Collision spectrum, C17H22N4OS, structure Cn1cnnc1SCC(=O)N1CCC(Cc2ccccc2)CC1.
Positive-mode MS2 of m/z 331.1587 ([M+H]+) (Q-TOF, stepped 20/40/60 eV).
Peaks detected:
82.065 [2]; 84.056 [5]; 91.054 [5]; 128.028 [24]; 156.023 [100]; 158.020 [6]; 174.128 [5]; 176.144 [9]; 188.144 [2]; 220.116 [3]; 331.159 [14]
